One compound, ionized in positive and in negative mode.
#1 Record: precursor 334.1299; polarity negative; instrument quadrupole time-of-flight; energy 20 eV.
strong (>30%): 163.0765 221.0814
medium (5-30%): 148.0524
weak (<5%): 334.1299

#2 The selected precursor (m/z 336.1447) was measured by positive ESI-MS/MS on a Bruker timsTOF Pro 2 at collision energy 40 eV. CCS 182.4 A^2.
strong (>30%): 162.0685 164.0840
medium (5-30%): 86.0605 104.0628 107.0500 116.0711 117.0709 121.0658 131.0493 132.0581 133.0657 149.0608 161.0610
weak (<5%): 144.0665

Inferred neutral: 335.1372 from 334.1299 as [M-H]-; 335.1374 from 336.1447 as [M+H]+
Neutral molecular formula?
C17H21NO6
Fragmentation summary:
from the [M-H]- precursor, 221.0814 C12H13O4-, 163.0765 C10H11O2-, 148.0524 C9H8O2-
Top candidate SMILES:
CC=Cc1ccc(OCC(=O)N2CCOCC2C(=O)O)c(OC)c1
